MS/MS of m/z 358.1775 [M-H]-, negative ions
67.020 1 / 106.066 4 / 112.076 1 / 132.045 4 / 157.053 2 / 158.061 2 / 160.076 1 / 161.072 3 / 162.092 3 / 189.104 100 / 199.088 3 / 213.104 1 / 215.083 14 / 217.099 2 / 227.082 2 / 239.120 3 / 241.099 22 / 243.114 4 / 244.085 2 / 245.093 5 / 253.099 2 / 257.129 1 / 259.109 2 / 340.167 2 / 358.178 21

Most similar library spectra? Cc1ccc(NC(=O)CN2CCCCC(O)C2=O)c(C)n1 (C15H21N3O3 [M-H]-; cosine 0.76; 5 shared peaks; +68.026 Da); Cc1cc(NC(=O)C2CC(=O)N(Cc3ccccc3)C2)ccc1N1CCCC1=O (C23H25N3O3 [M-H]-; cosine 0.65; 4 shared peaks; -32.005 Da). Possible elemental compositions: C19H25N3O4 (+0.8 ppm), C16H26FN3O5 (-2.4 ppm), C18H30ClNO4 (-4.3 ppm), C13H27F2N3O6 (-5.6 ppm); 49 CHNOPSFCl formulas within 10 ppm. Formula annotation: C19H25N3O4. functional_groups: amide, benzene ring. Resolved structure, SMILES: Cc1ccc(C(=O)NC2CC2)cc1NC(=O)C1CCC(C(=O)N(C)C)O1. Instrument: Bruker timsTOF Pro 2. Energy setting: 40 eV. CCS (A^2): 193.3.
